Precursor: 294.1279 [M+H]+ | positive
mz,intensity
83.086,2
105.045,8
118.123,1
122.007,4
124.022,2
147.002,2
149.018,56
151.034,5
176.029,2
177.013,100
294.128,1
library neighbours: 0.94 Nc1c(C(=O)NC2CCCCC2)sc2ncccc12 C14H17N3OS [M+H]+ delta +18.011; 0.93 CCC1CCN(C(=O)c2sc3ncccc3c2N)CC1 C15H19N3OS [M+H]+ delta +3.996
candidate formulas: C14H19N3O2S (+2.8 ppm), C10H19N3O7 (-5.7 ppm), C9H19F4N3OS (+7.3 ppm), C6H18ClF2N7O2 (+9.4 ppm); 27 CHNOPSFCl formulas within 10 ppm
formula: C14H19N3O2S
fragments: 177.013 C8H5N2OS+, 151.034 C7H7N2S+, 149.018 C7H5N2S+
smiles: CC(C)C(CCO)NC(=O)c1sc2ncccc2c1N
instrument: Bruker timsTOF Pro 2
collision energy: 40 eV
